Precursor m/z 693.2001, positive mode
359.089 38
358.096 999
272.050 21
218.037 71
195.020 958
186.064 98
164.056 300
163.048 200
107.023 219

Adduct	[2M+Na]+
Formula	C14H17N5O3S
Fragments	218.037 C8H9N3NaOS+; 186.064 C8H9N3NaO+; 163.048 C6H8N2NaO2+; 107.023 C3H4N2NaO+
Smiles	N1(C(=O)C(C)Sc2nnc(-c3ccoc3C)n2C)CCNC1=O
Instrument	Bruker timsTOF Pro 2
Collision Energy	60 eV
Ccs	250.9
